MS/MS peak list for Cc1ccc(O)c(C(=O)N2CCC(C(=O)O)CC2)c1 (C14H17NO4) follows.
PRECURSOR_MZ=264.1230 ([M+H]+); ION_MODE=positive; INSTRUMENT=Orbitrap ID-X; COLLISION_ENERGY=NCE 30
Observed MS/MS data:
INTENSE [30-100%] at m/z 130.086, 135.044.
MODERATE [5-30%] at m/z 112.075.
